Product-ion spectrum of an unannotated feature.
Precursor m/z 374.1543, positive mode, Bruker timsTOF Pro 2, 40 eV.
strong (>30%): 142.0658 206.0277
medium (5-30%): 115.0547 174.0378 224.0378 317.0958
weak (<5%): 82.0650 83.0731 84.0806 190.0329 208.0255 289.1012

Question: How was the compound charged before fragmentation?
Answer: [M+H]+
Question: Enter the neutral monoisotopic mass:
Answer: 373.1460
Question: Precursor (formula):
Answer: C19H24N3O3S+
Question: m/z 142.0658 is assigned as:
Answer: C10H8N+
Question: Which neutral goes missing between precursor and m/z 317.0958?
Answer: C3H7N
Question: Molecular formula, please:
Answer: C19H23N3O3S
Question: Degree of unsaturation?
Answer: 10
Question: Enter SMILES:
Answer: C(=O)(NC1CC1)C1CCCN(S(=O)(=O)c2cccc3cc(C)cnc23)C1
